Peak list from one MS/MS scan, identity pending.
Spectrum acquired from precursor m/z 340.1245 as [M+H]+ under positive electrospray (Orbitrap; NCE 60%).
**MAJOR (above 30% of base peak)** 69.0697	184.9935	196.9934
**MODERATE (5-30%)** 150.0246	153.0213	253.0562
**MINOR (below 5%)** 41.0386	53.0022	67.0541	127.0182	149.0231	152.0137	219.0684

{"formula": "C16H22ClN3OS", "rdbe": "7", "smiles": "N(C(=S)NC(=O)C(C)C)c1cccc(Cl)c1N1CCCCC1"}
